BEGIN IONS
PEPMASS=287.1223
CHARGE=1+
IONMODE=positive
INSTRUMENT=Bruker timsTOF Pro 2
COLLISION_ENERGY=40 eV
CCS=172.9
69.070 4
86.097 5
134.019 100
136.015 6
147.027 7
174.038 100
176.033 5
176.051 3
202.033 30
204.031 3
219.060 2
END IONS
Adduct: [M+H]+
Neutral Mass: 286.1140
Precursor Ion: C16H19N2OS+
Fragments: 202.033 C11H8NOS+; 174.038 C10H8NS+; 86.097 C5H12N+
Formula: C16H18N2OS
Rdbe: 9
Groups: amide, benzene ring, thiazole
Smiles: CC1(CNC(=O)Cc2nc(-c3ccccc3)cs2)CC1
